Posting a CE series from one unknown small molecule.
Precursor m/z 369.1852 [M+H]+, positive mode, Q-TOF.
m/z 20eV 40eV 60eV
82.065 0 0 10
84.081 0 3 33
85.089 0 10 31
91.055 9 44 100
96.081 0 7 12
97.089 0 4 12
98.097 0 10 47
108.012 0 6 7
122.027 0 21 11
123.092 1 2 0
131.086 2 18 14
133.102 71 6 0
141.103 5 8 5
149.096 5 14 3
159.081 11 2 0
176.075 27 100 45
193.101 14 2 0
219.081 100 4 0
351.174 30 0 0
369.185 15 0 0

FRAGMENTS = 351.174 C18H27N2O3S+, 176.075 C7H14NO2S+, 159.081 C11H11O+, 149.096 C10H13O+, 133.102 C10H13+, 131.086 C10H11+, 122.027 C3H8NO2S+, 98.097 C6H12N+
FORMULA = C18H28N2O4S
SMILES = CC(c1ccccc1)C(C)(O)C(=O)NCC1CCN(S(C)(=O)=O)CC1
